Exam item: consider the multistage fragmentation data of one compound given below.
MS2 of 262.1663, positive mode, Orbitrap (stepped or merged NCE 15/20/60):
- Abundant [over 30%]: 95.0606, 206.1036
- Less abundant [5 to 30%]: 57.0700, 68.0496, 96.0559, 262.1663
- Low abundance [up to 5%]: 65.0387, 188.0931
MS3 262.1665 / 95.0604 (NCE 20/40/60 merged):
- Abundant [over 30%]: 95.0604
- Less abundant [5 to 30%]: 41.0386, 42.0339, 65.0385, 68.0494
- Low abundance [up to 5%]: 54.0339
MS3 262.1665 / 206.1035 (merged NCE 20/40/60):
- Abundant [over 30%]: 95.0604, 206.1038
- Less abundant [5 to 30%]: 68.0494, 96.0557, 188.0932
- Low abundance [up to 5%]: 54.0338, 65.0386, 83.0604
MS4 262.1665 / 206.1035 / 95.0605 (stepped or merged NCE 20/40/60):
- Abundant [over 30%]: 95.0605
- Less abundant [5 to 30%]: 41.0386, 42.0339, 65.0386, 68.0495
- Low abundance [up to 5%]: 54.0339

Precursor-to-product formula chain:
C13H20N5O+, minus C8H13N3O gives C5H7N2+
C13H20N5O+, minus C4H8 gives C9H12N5O+, minus C4H5N3O gives C5H7N2+
1. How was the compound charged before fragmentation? [M+H]+
2. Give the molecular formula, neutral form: C13H19N5O
3. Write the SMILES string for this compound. Cc1cnn(CC(=O)Nc2cnn(C(C)(C)C)c2)c1
